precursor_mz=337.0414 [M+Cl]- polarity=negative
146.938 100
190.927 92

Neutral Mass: 302.0725
Formula: C15H14N2O3S
Instrument: Orbitrap ID-X
Collision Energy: 20% (normalized)
